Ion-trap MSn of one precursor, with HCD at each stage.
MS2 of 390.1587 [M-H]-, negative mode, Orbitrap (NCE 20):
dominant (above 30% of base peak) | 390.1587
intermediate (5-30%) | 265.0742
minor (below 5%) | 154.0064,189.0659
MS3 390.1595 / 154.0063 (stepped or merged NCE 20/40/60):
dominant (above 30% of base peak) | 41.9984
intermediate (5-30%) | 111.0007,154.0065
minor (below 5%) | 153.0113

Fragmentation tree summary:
C20H25ClN3O3-, minus C13H20N2O2 gives C7H5ClNO-
{"formula": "C20H26ClN3O3", "smiles": "CC(C)N1CC(NC(=O)C2CCCN(C(=O)c3ccc(Cl)cc3)C2)CC1=O"}
